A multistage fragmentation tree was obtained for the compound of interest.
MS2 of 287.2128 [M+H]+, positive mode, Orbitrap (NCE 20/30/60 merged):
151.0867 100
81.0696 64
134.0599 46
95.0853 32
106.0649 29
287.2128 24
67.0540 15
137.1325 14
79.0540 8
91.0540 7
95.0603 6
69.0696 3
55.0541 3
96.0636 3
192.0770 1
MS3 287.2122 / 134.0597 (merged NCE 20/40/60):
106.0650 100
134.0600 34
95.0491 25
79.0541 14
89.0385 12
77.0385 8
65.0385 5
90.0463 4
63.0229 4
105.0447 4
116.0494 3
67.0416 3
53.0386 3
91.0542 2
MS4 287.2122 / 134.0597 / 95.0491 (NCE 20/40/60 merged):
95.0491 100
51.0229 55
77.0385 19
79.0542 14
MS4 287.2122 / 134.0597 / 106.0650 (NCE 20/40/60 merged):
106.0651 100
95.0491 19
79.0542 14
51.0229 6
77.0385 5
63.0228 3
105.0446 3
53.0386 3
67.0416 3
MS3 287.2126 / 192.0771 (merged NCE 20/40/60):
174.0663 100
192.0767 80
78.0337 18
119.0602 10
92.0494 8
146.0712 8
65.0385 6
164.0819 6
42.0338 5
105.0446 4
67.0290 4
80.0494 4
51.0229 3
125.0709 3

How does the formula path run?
C18H27N2O+, minus C10H19N gives C8H8NO+, minus C2HN gives C6H7O+
C18H27N2O+, minus C10H19N gives C8H8NO+, minus CO gives C7H8N+
FORMULA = C18H26N2O
SMILES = NC(=O)c1ccc(CNC2CCCCC23CCCC3)cc1
